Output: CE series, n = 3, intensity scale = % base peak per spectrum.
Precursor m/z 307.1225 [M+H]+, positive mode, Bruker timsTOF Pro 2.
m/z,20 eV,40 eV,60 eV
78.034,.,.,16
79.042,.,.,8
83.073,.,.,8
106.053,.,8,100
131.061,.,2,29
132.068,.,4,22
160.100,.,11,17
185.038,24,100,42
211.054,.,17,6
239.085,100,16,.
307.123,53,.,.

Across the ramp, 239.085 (C11H15N2O2S+) is the base peak at the low end and 106.053 (C6H6N2+) at the high end.
Base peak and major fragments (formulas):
239.085 C11H15N2O2S+; 211.054 C9H11N2O2S+; 185.038 C7H9N2O2S+; 160.100 C10H12N2+; 132.068 C8H8N2+; 131.061 C8H7N2+; 106.053 C6H6N2+; 78.034 C5H4N+
Formula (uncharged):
C14H18N4O2S
Report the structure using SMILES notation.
C1CN(c2ccc(S(C)(=O)=O)cn2)CCC1n1ccnc1
